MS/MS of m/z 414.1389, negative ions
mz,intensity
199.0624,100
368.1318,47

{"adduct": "[M+HCOO]-", "formula": "C19H17F2N5O", "smiles": "Cn1c(=O)c2ccccc2n2c(CNc3cccc(C(C)(F)F)c3)nnc12", "instrument": "Bruker timsTOF Pro 2", "collision_energy": "20 eV", "ccs": "263.9"}
